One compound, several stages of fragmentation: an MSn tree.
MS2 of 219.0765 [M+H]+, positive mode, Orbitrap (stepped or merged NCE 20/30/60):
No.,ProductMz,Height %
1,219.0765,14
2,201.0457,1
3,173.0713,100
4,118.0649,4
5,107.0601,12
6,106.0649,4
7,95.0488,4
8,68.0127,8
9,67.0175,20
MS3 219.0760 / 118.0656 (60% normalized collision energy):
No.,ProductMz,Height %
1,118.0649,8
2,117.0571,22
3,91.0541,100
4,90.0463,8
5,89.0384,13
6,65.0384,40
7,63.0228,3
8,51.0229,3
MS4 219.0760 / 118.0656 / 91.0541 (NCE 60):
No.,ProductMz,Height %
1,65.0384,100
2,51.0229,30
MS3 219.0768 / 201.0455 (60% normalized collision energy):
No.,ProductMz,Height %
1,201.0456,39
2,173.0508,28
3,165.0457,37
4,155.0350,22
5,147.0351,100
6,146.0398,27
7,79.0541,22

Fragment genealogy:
C11H11N2O3+, minus C3H3NO3 gives C8H8N+, minus CHN gives C7H7+
FORMULA: C11H10N2O3
SMILES: O=C(O)CC1=NN(c2ccccc2)C(=O)C1
